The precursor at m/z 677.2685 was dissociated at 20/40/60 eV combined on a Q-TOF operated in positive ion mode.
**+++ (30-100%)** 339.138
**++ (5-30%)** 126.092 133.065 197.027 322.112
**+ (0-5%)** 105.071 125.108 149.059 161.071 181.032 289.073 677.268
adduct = [2M+H]+
formula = C16H22N2O4S
smiles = CC1(C)NC(=O)CCC1NS(=O)(=O)c1ccc2c(c1)CCCO2
